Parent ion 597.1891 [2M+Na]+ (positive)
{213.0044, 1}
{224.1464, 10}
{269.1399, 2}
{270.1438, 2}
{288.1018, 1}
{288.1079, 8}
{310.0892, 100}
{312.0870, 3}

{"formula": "C13H18FNO3S", "precursor_ion": "C26H36F2N2NaO6S2+", "rdbe": "5", "instrument": "Bruker timsTOF Pro 2", "collision_energy": "40 eV", "ccs": "229.2"}
